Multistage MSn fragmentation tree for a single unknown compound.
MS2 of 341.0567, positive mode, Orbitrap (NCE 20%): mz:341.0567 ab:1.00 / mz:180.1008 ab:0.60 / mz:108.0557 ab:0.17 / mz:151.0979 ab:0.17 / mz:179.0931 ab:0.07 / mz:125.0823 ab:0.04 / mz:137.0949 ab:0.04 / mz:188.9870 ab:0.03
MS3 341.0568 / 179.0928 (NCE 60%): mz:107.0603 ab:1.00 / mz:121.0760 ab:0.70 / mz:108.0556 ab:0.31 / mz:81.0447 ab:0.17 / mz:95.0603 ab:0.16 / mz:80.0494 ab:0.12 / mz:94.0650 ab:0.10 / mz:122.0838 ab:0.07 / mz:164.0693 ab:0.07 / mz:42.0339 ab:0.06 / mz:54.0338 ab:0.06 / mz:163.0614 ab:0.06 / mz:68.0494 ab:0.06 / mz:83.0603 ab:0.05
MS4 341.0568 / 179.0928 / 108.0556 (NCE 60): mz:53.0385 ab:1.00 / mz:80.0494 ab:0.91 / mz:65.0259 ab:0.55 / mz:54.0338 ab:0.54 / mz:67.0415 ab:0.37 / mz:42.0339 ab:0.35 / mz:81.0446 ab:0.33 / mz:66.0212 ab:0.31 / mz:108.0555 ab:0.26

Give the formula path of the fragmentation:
C14H15Cl2N4O2+, minus C6H4Cl2O gives C8H11N4O+, minus C3H5NO gives C5H6N3+
Adduct: [M+H]+
Formula: C14H14Cl2N4O2
Smiles: c1(Cl)ccc(Cl)cc1OC(C)C(=O)NN=Cc1ccnn1C
